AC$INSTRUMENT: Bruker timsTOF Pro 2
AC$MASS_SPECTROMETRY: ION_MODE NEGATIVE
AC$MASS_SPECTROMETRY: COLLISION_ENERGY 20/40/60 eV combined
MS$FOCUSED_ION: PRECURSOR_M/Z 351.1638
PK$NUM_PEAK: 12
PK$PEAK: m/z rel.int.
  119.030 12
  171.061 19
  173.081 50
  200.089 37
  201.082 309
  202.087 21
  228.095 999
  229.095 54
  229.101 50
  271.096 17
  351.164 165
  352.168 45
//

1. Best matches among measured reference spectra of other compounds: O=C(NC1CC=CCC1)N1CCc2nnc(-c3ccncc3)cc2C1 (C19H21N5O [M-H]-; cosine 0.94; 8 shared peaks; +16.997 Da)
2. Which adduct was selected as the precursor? [M-H]-
3. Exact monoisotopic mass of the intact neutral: 352.1699
4. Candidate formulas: C17H30F2OS2 (+1.3 ppm), C12H23ClF2N8 (+2.4 ppm), C12H20N10O3 (-2.6 ppm), C20H21FN4O (+3.2 ppm); 50 CHNOPSFCl formulas within 10 ppm
5. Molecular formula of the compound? C20H21FN4O
6. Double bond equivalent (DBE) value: 12
7. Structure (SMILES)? O=C(NC1CC=CCC1)N1CCc2nnc(-c3cccc(F)c3)cc2C1
